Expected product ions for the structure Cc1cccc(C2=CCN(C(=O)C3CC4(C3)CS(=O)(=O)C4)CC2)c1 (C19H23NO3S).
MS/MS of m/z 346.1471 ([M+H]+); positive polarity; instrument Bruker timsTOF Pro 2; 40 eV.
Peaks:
79.055 [40]  81.071 [59]  108.081 [18]  109.089 [25]  129.070 [24]  142.078 [100]  145.102 [19]  157.102 [80]
CCS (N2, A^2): 196.0
